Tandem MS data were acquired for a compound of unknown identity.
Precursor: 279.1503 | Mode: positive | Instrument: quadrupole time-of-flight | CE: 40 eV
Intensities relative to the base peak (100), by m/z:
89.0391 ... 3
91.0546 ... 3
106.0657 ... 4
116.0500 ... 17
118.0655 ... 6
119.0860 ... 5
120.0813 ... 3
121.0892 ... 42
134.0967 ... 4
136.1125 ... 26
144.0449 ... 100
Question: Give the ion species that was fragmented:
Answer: [M+H]+
Question: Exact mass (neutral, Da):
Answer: 278.1419
Question: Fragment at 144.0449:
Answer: C9H6NO+
Question: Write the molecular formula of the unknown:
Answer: C18H18N2O
Question: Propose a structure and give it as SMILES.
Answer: Cc1cc(C)c(NC(=O)c2c[nH]c3ccccc23)c(C)c1
